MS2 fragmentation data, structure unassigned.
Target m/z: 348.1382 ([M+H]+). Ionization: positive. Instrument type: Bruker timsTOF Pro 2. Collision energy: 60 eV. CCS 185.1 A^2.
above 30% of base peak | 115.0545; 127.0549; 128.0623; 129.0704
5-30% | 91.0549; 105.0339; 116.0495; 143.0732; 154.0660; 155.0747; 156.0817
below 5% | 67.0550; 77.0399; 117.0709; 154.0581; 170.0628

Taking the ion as [M+H]+, the neutral mass is 348.1382 - 1.0073 = 347.1309 Da.
Formula: C17H21N3O3S, +1.6 ppm, RDBE 9 (one of 72 candidates at 10 ppm).
Formulas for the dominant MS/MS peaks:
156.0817 C11H10N+, loss of C6H12N2O3S
154.0660 C11H8N+, loss of C6H14N2O3S
143.0732 C10H9N+, loss of C7H13N2O3S
129.0704 C10H9+, loss of C7H13N3O3S
128.0623 C10H8+, loss of C7H14N3O3S
127.0549 C10H7+, loss of C7H15N3O3S
116.0495 C8H6N+, loss of C9H16N2O3S
115.0545 C9H7+, loss of C8H15N3O3S
91.0549 C7H7+, loss of C10H15N3O3S; benzyl/tropylium
Substructures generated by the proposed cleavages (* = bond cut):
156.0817 *CC(C#N)C(C*)c1ccccc1
154.0660 *CC(C#N)C(C*)c1ccccc1
91.0549 *C(*)c1ccccc1
Annotation: C1(CNC(=O)N2CC(C#N)C(c3ccccc3)C2)CCCS1(=O)=O, C17H21N3O3S
